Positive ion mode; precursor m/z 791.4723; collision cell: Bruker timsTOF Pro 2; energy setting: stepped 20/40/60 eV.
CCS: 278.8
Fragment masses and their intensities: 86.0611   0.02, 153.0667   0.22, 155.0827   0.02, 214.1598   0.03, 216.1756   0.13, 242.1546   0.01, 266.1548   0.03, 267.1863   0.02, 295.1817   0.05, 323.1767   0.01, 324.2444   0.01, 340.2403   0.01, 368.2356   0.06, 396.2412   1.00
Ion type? [2M+H]+. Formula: C22H29N5O2. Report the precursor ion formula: C44H59N10O4+. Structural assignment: C1CN(C(=O)c2cn(CC(=O)N(C)C)nn2)CC2(CCCCc3ccccc32)C1.
